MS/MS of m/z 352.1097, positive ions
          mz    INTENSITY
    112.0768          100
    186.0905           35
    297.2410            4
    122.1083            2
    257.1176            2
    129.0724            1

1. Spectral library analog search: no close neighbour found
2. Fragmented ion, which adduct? [M+Na]+
3. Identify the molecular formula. C17H19N3O2S
4. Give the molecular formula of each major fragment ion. 112.0768 C6H10NO+
5. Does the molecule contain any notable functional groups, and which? lactam; thioether; benzene ring; pyrimidine
6. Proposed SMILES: Cc1c(-c2ccccc2)[nH]c(SCCN2CCCC2=O)nc1=O
7. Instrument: Bruker timsTOF Pro 2
8. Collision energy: 60 eV
9. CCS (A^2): 258.4
